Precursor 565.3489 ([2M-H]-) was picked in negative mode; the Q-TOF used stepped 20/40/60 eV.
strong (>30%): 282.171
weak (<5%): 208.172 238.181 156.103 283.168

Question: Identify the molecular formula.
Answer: C15H25NO4
Question: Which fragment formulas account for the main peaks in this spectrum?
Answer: 282.171 C15H24NO4-; 238.181 C14H24NO2-; 208.172 C13H22NO-; 156.103 C8H14NO2-
Question: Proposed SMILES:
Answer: O=C(O)CC1CCCN(C(=O)CC2CCOCC2)CC1
